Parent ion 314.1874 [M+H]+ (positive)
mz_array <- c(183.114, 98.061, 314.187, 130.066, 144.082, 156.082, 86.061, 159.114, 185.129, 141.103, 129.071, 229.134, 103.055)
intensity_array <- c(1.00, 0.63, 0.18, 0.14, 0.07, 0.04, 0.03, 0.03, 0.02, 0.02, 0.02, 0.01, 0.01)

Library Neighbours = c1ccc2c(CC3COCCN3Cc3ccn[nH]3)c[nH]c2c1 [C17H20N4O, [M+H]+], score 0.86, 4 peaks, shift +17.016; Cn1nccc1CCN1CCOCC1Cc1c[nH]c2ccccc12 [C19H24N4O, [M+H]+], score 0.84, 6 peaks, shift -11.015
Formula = C18H23N3O2
Precursor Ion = C18H24N3O2+
Rdbe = 9
Smiles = O=C(CN1CCOCC1Cc1c[nH]c2ccccc12)N1CCC1
Instrument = Bruker timsTOF Pro 2
Collision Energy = stepped 20/40/60 eV
Ccs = 169.3
